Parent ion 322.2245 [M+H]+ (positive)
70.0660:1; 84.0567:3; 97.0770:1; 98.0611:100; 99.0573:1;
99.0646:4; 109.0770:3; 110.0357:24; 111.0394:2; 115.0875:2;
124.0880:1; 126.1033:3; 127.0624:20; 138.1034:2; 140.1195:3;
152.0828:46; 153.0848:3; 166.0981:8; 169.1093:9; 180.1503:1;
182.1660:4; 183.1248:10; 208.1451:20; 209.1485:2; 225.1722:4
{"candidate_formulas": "C16H27N5O2 (+2.3 ppm), C16H35NOS2 (+3.8 ppm), C13H31N5O2S (-8.2 ppm), C11H25F2N9 (-8.9 ppm), C14H26F3N5 (+9.9 ppm); 10 CHNOPSFCl formulas within 10 ppm", "formula": "C16H27N5O2", "fragments": "152.0828 C7H10N3O+, 110.0357 C4H4N3O+, 98.0611 C5H8NO+", "smiles": "CC(C)Cn1ncc(NC(=O)NC2CC(=O)N(C)C2)c1C(C)C", "instrument": "Bruker timsTOF Pro 2", "collision_energy": "40 eV", "ccs": "186.8"}
